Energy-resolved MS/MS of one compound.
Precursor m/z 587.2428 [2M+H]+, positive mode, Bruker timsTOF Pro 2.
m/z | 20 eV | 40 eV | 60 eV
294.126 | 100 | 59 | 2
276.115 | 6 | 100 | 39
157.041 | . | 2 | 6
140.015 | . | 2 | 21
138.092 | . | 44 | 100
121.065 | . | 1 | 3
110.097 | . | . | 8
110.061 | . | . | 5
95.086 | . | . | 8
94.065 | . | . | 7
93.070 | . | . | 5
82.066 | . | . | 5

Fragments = 276.115 C14H15FN3O2+; 138.092 C8H12NO+
Formula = C14H16FN3O3
Smiles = O=C1CCC(NC(=O)c2cc(F)cnc2O)C2(CCC2)N1
